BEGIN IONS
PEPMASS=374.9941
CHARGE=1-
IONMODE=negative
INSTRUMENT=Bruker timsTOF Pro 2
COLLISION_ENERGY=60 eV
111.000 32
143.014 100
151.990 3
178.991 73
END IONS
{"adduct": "[M-H]-", "candidate_formulas": "C17H10Cl2N2O4 (-1.0 ppm), C13H6Cl2N8O2 (+6.1 ppm), C12H6F2N2O10 (+6.2 ppm); 194 CHNOPSFCl formulas within 10 ppm", "formula": "C17H10Cl2N2O4", "smiles": "NC(=O)c1ccc(Cl)c(NC(=O)c2cc(=O)c3cc(Cl)ccc3o2)c1"}
